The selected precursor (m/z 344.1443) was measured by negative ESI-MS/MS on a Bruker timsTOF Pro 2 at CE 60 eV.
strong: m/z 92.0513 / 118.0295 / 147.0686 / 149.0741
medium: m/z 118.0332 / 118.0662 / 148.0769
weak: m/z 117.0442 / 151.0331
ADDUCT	[M-H]-
NEUTRAL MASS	345.1511
FORMULA	C18H23N3O2S
SMILES	Cc1nc(C)sc1C(C)N(C)C(=O)c1cccc(NC(=O)CC)c1
